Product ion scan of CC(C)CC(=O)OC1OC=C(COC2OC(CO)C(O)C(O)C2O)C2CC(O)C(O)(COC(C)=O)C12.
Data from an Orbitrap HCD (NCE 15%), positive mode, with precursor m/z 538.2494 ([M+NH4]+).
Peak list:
95.0492 ... 4.8 [C6H7O+]
161.0597 ... 9.7 [C10H9O2+]
179.0705 ... 52.3 [C10H11O3+]
221.0811 ... 4.9 [C12H13O4+]
238.1074 ... 2.4
239.0915 ... 100.0 [C12H15O5+]
256.1179 ... 8.2
257.1020 ... 4.0 [C12H17O6+]
323.1130 ... 2.7 [C16H19O7+]
401.1440 ... 5.8 [C18H25O10+]
